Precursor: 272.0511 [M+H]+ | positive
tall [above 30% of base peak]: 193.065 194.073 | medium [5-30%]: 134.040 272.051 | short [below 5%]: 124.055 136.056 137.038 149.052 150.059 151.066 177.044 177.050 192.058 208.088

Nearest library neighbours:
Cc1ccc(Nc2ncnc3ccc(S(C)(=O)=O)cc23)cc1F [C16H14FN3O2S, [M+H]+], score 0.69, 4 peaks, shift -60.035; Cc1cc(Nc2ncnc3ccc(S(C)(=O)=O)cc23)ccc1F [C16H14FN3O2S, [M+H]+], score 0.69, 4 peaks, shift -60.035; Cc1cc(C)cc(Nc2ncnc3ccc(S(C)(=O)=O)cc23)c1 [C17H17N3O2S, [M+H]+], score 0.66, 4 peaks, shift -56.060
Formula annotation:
C10H10FN3O3S
Substructures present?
sulfonamide; benzene ring; aryl fluoride
Resolved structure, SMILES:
Cc1ccc(F)cc1-c1nnc(NS(C)(=O)=O)o1
Name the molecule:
N-[5-(5-fluoro-2-methylphenyl)-1,3,4-oxadiazol-2-yl]methanesulfonamide
Which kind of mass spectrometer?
Bruker timsTOF Pro 2
Collision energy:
20 eV
Collision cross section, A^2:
159.2
